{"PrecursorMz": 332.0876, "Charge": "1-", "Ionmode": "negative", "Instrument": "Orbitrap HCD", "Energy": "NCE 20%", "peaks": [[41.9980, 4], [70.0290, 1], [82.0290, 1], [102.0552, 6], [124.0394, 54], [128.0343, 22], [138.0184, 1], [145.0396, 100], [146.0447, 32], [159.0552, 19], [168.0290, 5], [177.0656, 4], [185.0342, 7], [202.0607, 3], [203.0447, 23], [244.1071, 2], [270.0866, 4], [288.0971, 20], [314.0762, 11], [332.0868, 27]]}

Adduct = [M-H]-
Formula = C15H15N3O6
Smiles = O=C(O)CCC(NC(=O)Cn1cnc2ccccc2c1=O)C(=O)O
